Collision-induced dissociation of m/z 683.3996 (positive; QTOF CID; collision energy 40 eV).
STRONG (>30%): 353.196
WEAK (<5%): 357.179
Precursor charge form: [2M+Na]+
Monoisotopic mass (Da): 330.2056
Provide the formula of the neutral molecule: C18H26N4O2
Can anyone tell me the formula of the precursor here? C36H52N8NaO4+
